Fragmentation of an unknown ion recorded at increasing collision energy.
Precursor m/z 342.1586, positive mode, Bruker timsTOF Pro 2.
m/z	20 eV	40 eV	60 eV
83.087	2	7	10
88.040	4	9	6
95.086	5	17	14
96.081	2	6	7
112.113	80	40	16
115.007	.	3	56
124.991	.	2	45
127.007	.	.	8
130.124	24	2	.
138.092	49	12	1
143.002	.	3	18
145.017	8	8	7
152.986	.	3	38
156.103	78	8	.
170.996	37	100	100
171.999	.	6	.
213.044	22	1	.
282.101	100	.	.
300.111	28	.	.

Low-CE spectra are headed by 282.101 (C13H17ClN3O2+); high-CE spectra are headed by 170.996 (C6H4ClN2O2+).
adduct: [M+H]+
fragments: 300.111 C13H19ClN3O3+, 282.101 C13H17ClN3O2+, 213.044 C9H10ClN2O2+, 170.996 C6H4ClN2O2+, 156.103 C8H14NO2+, 152.986 C6H2ClN2O+, 143.002 C5H4ClN2O+, 138.092 C8H12NO+
formula: C16H24ClN3O3
smiles: CC(C)Oc1ncc(Cl)cc1NC(=O)N1CCCC(C)(O)CC1
